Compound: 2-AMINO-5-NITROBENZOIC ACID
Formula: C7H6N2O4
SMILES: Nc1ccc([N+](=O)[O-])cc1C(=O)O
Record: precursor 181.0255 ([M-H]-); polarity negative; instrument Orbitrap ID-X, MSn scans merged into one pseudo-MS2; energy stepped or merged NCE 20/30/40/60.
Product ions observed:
mass: [45.9932,107.0376,137.0355,181.0262]
h: [39,12,100,6]
ion: ["NO2-","C6H5NO-","C6H5N2O2-","C7H5N2O4-"]
